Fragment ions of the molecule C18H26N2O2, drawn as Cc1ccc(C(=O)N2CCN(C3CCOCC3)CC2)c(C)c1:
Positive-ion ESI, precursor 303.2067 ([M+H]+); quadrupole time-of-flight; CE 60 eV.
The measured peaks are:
strong (>30%): 105.070 79.055 77.039 103.055
medium (5-30%): 133.065
CCS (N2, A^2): 180.5
